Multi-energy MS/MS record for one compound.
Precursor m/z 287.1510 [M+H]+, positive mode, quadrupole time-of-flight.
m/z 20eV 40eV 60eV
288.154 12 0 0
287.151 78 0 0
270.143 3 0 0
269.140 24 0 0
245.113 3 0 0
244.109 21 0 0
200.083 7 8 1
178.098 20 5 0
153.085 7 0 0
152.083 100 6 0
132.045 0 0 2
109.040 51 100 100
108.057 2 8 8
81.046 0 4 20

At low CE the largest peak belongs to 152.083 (C7H10N3O+); by high CE, 109.040 (C5H5N2O+) is largest.
For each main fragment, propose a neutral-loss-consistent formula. 269.140 C15H17N4O+; 244.109 C13H14N3O2+; 178.098 C9H12N3O+; 152.083 C7H10N3O+; 109.040 C5H5N2O+; 81.046 C4H5N2+
Predicted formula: C15H18N4O2
Top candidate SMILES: c1nc(C(=O)N2CCN(c3ccccc3O)CC2)cn1C
